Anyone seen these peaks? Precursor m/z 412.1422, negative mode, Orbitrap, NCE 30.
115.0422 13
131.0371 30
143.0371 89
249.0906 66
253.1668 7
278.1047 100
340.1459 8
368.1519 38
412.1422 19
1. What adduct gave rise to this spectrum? [M-H]-
2. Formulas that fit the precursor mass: C19H28Cl2F3NO (-1.3 ppm), C22H27Cl2F2N (+1.5 ppm), C23H19N5O3 (+1.7 ppm), C15H23N7O5S (+3.2 ppm); 73 CHNOPSFCl formulas within 5 ppm
3. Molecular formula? C23H19N5O3
4. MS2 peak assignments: 368.1519 C22H18N5O-, 278.1047 C15H12N5O-, 115.0422 C8H5N-
5. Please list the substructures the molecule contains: carboxylic acid, amide, benzene ring, pyridine
6. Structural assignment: O=C(O)c1ccc(Cn2cc(-c3ccc(C(=O)NCc4cccnc4)cc3)nn2)cc1
